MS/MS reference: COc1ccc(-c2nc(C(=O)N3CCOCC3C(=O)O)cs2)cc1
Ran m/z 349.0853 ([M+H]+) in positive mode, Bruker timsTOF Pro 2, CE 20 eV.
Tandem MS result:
86.061	5	C4H8NO+
218.028	100	C11H8NO2S+
236.039	37
303.081	44	C15H15N2O3S+
349.086	83	C16H17N2O5S+
